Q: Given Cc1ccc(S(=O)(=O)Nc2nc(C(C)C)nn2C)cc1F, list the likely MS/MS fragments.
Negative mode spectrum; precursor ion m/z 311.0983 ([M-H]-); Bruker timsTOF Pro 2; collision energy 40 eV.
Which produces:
strong (>30%): 139.0991 [C6H11N4-] 173.0079 [C7H6FO2S-] 295.0677 [C12H12FN4O2S-] 311.0993 [C13H16FN4O2S-]
medium (5-30%): 109.0469 [C7H6F-] 124.0759 138.0910 149.0527
Collision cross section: 171.9
